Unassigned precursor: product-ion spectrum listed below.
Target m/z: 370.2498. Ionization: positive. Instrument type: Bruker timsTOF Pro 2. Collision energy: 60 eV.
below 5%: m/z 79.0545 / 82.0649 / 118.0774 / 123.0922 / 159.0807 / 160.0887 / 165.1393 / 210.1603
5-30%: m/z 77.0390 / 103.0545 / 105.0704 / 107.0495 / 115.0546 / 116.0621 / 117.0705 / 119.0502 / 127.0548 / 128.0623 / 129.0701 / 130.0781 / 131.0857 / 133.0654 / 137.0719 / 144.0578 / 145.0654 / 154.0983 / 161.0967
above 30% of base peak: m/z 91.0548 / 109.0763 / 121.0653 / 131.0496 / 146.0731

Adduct [M+H]+ -> M = 370.2498 - 1.0073 = 369.2425 Da
32 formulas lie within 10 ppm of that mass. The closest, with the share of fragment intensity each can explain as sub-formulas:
C19H32FN3O3 -0.7 ppm, 82%
C22H31N3O2 +2.4 ppm, 100%
C17H32ClN7 +4.7 ppm, 83%
C15H28FN9O +6.6 ppm, 98%
Tied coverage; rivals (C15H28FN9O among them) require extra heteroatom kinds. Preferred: C22H31N3O2, +2.4 ppm, RDBE 9.
Reading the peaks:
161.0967 C11H13O+, loss of C11H19N3O
154.0983 C7H12N3O+, loss of C15H20O
146.0731 C8H8N3+, loss of C14H24O2
131.0496 C9H7O+, loss of C13H25N3O
129.0701 C10H9+, loss of C12H23N3O2
128.0623 C10H8+, loss of C12H24N3O2
121.0653 C8H9O+, loss of C14H23N3O
109.0763 C6H9N2+, loss of C16H23NO2
91.0548 C7H7+, loss of C15H25N3O2; benzyl/tropylium
This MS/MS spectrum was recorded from COc1ccc(C(NC(=O)Cc2c(C)nn(CC(C)C)c2C)C2CC2)cc1, which has the formula C22H31N3O2.
A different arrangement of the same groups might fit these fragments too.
